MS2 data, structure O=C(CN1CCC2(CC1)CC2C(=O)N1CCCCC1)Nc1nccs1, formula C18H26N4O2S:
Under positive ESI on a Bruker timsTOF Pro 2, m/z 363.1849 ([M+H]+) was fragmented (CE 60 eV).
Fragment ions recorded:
strong (>30%): 93.070 [C7H9+] 98.097 [C6H12N+] 112.076 [C6H10NO+] 121.065 [C8H9O+] 122.097 [C8H12N+] 150.092 [C9H12NO+] 152.107 [C9H14NO+] 206.155 [C13H20NO+]
Ion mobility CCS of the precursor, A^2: 187.3
